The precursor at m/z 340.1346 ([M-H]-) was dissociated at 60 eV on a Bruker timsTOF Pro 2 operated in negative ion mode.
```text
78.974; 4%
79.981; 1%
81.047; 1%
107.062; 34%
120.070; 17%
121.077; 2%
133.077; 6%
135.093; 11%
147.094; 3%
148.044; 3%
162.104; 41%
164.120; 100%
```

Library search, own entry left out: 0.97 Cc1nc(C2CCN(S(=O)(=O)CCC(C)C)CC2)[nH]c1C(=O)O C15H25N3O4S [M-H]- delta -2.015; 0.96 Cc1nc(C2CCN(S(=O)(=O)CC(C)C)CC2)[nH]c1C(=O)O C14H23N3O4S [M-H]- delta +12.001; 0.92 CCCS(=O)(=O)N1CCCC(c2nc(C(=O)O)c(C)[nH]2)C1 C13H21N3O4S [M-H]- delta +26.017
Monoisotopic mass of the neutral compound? 341.1409
Composition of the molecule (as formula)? C15H23N3O4S
RDBE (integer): 6
Suggested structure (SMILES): Cc1nc(C2CCN(S(=O)(=O)CC3CCC3)CC2)[nH]c1C(=O)O
